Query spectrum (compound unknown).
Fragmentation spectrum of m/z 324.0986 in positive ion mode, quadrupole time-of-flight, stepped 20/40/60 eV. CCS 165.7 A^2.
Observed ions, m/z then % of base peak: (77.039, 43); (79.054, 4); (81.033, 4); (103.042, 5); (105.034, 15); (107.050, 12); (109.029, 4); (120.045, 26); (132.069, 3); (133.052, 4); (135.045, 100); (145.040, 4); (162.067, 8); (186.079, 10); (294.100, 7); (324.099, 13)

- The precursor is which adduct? [M+H]+
- State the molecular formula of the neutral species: C17H13N3O4
- Resolved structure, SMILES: O=C(Nc1nonc1-c1ccccc1)C1COc2ccccc2O1
